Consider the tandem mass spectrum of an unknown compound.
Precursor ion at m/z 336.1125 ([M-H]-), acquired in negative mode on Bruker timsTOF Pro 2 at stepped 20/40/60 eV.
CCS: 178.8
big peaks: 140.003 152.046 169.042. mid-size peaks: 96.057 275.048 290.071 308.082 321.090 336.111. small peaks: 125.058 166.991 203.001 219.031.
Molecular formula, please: C16H20ClN3O3. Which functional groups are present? amide, methoxy, benzene ring, pyrazole, aryl chloride. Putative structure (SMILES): CCOc1c(Cl)cccc1CC(=O)Nc1c(C)nn(C)c1OC. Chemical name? 2-(3-chloro-2-ethoxyphenyl)-N-(5-methoxy-1,3-dimethyl-1H-pyrazol-4-yl)acetamide.
